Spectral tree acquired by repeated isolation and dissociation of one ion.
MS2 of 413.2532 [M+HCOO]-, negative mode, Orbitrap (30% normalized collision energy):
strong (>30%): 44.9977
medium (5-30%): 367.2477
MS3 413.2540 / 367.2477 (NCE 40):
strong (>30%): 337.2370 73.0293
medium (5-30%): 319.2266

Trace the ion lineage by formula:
C22H37O7-, minus CH2O2 gives C21H35O5-
FORMULA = C21H36O5
NAME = Cortol
SMILES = C1(O)(C(O)CO)CCC2C3CCC4CC(O)CCC4(C)C3C(O)CC21C
